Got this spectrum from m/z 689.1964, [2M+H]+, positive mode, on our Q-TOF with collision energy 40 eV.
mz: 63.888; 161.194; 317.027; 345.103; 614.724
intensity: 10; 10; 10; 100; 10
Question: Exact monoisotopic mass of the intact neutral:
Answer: 344.0961
Question: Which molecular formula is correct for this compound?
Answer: C15H21ClN2O3S
Question: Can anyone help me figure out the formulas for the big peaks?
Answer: 345.103 C15H22ClN2O3S+
